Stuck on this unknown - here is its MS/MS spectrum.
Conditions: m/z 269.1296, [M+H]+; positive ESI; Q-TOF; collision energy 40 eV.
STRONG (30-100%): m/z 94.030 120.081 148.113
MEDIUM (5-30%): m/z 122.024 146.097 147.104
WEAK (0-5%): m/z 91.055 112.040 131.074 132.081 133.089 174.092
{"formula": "C16H16N2O2", "smiles": "Cc1ccc2c(c1)N(C(=O)c1ncccc1O)CCC2"}
